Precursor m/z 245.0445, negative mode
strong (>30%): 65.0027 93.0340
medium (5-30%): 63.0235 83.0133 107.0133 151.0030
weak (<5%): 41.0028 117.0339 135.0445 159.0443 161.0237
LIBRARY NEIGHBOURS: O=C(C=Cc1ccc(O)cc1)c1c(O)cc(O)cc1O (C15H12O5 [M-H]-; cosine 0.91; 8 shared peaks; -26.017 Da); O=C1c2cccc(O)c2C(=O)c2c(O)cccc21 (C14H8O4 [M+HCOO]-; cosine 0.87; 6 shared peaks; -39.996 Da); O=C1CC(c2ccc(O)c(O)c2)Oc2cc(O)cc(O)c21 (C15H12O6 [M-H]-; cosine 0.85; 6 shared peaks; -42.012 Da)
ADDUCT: [M-H]-
FORMULA: C13H10O5
CLASS: Benzenoids > Benzene and substituted derivatives
NP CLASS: Polyketides / Phloroglucinols
SMILES: c1cc(O)ccc1C(=O)c1c(O)cc(O)cc1O
NAME: iriflophenone
REPORTED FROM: Iris potaninii, Iris domestica
INSTRUMENT: Orbitrap ID-X
COLLISION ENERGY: 60% (normalized)
